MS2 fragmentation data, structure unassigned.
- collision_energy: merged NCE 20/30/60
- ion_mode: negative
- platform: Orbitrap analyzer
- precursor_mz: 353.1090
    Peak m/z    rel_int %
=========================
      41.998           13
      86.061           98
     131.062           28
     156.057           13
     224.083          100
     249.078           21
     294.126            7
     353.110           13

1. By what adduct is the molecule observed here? [M-H]-
2. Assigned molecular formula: C18H18N4O2S
3. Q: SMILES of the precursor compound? Cc1cc(-c2nc3ncccc3o2)ccc1NC(=S)NC(=O)C(C)C
